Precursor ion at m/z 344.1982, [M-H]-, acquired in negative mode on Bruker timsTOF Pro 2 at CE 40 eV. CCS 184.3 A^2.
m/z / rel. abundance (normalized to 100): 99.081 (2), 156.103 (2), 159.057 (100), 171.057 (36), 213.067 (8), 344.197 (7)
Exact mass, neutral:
345.2052
Formula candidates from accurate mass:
C19H27N3O3 (+0.7 ppm), C14H30F3N3OS (-2.0 ppm), C14H27F4N3O2 (+4.5 ppm), C17H24FN7 (-6.5 ppm); 27 CHNOPSFCl formulas within 10 ppm
Molecular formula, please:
C19H27N3O3
Which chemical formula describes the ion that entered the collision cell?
C19H26N3O3-
Translate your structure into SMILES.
CCC(C)C(C)(O)CNC(=O)CCCc1nc2ccccc2c(=O)[nH]1
